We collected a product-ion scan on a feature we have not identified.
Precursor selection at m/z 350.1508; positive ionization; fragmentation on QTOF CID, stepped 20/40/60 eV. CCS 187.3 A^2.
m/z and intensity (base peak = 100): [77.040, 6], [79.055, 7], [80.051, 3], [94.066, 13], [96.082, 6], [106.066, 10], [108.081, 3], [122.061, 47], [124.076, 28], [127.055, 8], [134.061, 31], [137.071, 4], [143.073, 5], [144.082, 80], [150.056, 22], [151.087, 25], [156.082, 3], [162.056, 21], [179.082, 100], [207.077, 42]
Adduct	[M+H]+
Formula	C20H19N3O3
Smiles	c12c(C(=O)NCC(=O)Nc3cccc4ccccc34)noc1CCCC2
